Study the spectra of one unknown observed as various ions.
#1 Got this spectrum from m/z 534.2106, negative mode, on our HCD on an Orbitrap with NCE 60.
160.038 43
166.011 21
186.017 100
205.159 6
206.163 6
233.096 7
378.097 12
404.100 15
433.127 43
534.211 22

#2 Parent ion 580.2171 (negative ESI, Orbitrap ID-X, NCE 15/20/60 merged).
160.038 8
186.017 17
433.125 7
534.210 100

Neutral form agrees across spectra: 535.2179 from 534.2106 as [M-H]-, 535.2189 from 580.2171 as [M+HCOO]-.
Chemical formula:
C29H28F3N5O2
Fragment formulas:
from the [M-H]- precursor, 186.017 C8H3F3NO-, 166.011 C8H2F2NO-, 160.038 C7H5F3N-
Assigned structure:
c1ccc(C(F)(F)F)cc1NC(=O)c1ccc(C)c(-c2ccc3nc(NCCN4CCOCC4)ncc3c2)c1
What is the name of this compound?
AMG-47a
